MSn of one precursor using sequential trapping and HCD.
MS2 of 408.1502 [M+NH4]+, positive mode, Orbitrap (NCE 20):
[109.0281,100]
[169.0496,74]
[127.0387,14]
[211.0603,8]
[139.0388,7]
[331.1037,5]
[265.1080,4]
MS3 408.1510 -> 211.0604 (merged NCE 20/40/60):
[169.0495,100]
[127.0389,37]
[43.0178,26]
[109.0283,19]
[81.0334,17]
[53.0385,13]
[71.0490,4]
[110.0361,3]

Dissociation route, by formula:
C16H26NO11+ -(C6H15NO6)-> C10H11O5+
Formula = C16H22O11
Smiles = CC(=O)OCC1OC(OC(C)=O)C(OC(C)=O)C(OC(C)=O)C1OC(C)=O
Name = beta-D-Glucose pentaacetate
Reported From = Wendlandia tinctoria
